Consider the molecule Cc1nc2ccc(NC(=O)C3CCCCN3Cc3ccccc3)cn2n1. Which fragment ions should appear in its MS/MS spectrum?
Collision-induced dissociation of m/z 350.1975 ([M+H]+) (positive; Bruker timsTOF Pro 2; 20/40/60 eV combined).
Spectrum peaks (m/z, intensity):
mz,intensity
84.0816,5
91.0550,100
174.1288,87
239.1304,11
350.1979,100
CCS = 194.0
